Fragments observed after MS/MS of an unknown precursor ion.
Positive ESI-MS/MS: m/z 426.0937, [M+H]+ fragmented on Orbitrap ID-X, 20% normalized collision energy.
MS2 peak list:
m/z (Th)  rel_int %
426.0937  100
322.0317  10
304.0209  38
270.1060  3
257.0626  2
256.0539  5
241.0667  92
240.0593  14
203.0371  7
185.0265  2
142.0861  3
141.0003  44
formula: C21H19N3O3S2
smiles: CCOc1ccccc1S(=O)(=O)Nc1cccc(-c2nc3cccnc3s2)c1C
